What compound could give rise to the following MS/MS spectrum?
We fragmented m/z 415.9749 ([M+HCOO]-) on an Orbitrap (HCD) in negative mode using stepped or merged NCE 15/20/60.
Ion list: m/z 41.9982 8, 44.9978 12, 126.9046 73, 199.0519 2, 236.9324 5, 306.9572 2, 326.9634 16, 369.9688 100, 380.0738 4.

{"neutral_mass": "370.9778", "precursor_ion": "C10H12FIN3O6-", "fragments": "369.9688 C9H10FIN3O4-, 326.9634 C8H9FIN2O3-, 236.9324 C5H3FIN2-, 126.9046 I-, 41.9982 CNO-", "neutral_losses": "CH2O2 (formic acid from the adduct) to 369.9688", "diagnostic_ions": "126.9046 = iodide, 41.9982 = cyanate", "formula": "C9H11FIN3O4", "smiles": "Nc1nc(=O)n(C2OC(CO)C(O)C2F)cc1I", "name": "Fiacitabine"}
